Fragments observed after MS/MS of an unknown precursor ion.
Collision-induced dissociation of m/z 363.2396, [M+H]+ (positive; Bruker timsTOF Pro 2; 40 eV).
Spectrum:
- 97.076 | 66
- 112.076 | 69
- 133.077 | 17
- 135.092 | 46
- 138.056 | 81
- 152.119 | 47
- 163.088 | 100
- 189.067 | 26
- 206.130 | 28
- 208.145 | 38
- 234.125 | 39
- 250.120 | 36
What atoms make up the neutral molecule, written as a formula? C19H30N4O3. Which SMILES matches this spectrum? CCN1C(=O)CC(C(=O)NCCOC2CCCC2)C1c1nccn1CC.
